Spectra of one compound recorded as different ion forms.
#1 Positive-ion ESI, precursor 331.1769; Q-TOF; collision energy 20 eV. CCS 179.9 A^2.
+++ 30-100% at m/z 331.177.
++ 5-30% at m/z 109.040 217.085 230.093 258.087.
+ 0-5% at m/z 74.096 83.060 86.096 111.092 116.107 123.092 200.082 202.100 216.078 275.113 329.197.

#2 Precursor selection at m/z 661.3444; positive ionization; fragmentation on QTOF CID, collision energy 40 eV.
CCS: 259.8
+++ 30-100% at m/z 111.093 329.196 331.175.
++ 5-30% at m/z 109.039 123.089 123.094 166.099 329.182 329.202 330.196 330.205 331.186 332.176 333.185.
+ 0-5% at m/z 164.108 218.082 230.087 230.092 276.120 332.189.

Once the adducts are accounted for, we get 330.1696 from 331.1769 as [M+H]+, 330.1686 from 661.3444 as [2M+H]+.
1. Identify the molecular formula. C17H22N4O3
2. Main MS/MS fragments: from the [2M+H]+ precursor, 331.175 C17H23N4O3+; 230.092 C12H12N3O2+; 218.082 C12H12NO3+; 123.094 C7H11N2+; 109.039 C5H5N2O+
3. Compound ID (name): 1-methyl-N-(4-{[(2-methylpropyl)carbamoyl]methoxy}phenyl)-1H-pyrazole-4-carboxamide
4. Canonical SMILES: CC(C)CNC(=O)COc1ccc(NC(=O)c2cnn(C)c2)cc1
